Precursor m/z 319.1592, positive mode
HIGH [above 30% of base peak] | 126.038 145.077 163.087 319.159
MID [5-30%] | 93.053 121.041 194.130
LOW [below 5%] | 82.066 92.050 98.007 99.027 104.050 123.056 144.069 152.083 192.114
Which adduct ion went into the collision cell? [M+H]+
Monoisotopic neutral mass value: 318.1514
Formulas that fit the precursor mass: C16H22N4OS (+1.5 ppm), C14H24FN2O3P (+3.4 ppm), C21H19FN2 (-4.1 ppm); 33 CHNOPSFCl formulas within 10 ppm
Elemental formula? C16H22N4OS
What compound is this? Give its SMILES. CCc1ncc(CN(C)C(=O)c2cccnc2NC(C)C)s1
Name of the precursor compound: N-[(2-ethyl-1,3-thiazol-5-yl)methyl]-N-methyl-2-[(propan-2-yl)amino]pyridine-3-carboxamide
MS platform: Bruker timsTOF Pro 2
Collision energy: 20/40/60 eV combined
CCS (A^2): 176.3
